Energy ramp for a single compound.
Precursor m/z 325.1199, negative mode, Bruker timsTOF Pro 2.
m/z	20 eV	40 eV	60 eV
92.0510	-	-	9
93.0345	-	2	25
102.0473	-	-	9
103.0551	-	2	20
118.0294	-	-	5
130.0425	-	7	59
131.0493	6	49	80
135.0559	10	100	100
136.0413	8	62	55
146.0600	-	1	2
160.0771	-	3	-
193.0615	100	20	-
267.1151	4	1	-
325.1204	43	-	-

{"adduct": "[M-H]-", "fragments": "193.0615 C9H9N2O3-, 136.0413 C7H6NO2-, 131.0493 C9H7O-, 130.0425 C9H6O-, 103.0551 C8H7-, 93.0345 C6H5O-", "formula": "C18H18N2O4", "smiles": "NC(=O)c1cccc(OCC(=O)NC2CCc3c(O)cccc32)c1", "name": "3-{[(4-hydroxy-2,3-dihydro-1H-inden-1-yl)carbamoyl]methoxy}benzamide"}
